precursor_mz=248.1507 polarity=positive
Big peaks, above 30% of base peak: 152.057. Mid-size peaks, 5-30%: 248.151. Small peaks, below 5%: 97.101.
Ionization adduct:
[M+H]+
Candidate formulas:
C12H17N5O (+0.5 ppm), C12H25NS2 (+2.4 ppm), C9H18FN5O2 (-4.2 ppm)
Formula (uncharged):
C12H17N5O
Sum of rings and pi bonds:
7
Ontology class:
Imidazopyrimidines / Purines and purine derivatives
Tentative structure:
Nc1nc(OCC2CCCCC2)c2[nH]cnc2n1
Which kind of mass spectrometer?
Orbitrap ID-X
Collision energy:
NCE 20%
